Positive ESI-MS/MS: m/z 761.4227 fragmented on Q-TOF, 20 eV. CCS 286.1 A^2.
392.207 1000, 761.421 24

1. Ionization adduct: [2M+Na]+
2. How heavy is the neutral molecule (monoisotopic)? 369.2165
3. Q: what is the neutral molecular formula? C20H27N5O2
